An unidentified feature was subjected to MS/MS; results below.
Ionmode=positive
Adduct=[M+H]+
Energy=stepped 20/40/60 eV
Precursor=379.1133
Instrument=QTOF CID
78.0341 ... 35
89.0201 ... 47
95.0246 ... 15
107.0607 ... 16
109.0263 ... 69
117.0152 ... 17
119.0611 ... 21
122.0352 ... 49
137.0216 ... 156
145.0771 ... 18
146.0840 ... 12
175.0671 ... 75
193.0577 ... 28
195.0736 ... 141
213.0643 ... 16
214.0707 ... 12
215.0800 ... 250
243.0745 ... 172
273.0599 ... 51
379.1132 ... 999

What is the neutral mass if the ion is [M+H]+? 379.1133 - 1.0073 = 378.1060 Da.
Of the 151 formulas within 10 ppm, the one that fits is C16H13F3N6O2 (+2.2 ppm, RDBE 12).
Fragment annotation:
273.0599 C10H8F3N4O2+, loss of C6H6N2
215.0800 C10H10F3N2+, loss of C6H4N4O2
175.0671 C10H8FN2+, loss of C6H6F2N4O2
109.0263 C4H4F3+, loss of C12H10N6O2
89.0201 C4H3F2+, loss of C12H11FN6O2
Rough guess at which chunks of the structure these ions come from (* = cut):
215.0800 *C1(C(F)(F)F)CCN(c2ccccn2)C1
The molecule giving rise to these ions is Oc1cc(-c2noc(C3(C(F)(F)F)CCN(c4ccccn4)C3)n2)ncn1 (C16H13F3N6O2).
Isomers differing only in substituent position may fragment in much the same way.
